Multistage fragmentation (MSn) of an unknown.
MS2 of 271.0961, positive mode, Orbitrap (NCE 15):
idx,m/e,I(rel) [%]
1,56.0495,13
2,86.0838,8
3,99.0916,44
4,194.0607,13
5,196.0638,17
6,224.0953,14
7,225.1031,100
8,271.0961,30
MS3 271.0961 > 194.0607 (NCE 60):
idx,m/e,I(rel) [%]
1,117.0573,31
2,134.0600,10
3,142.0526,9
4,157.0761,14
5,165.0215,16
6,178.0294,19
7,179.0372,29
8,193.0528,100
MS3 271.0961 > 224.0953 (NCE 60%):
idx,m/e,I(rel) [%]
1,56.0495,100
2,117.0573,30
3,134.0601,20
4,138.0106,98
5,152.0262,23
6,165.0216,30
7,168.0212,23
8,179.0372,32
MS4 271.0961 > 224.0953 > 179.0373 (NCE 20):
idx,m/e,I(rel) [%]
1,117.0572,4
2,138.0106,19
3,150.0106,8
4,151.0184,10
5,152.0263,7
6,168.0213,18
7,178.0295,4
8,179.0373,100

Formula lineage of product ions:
C11H16ClN4O2+ -(CH5N2O2)-> C10H11ClN2+
C11H16ClN4O2+ -(HNO2)-> C11H15ClN3+ -(C2H7N)-> C9H8ClN2+
adduct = [M+H]+
formula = C11H15ClN4O2
smiles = CCN(Cc1ccc(Cl)nc1)C(=C[N+](=O)[O-])NC
name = Nitenpyram
